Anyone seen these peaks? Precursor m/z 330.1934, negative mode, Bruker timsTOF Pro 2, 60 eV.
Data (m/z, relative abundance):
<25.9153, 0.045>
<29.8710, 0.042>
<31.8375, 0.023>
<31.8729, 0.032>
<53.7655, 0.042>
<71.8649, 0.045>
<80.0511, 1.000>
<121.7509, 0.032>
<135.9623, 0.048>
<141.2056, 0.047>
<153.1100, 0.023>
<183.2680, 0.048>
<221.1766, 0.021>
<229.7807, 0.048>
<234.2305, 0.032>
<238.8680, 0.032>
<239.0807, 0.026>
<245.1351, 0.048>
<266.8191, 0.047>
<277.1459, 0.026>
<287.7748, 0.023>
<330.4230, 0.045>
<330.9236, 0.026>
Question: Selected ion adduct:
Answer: [M-H]-
Question: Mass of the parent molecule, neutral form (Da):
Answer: 331.2008
Question: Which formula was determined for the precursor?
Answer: C17H24N5O2-
Question: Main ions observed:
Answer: 80.0511 C5H6N-
Question: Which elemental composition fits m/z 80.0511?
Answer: C5H6N-
Question: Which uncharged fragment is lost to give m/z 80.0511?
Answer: C12H18N4O2
Question: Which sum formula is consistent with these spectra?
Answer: C17H25N5O2
Question: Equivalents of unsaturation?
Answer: 8
Question: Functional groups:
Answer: amide
Question: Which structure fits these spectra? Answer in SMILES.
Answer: n1(C)nc(CC2CCCCC2NC(=O)c2c[nH]cc2C)n(C)c1=O
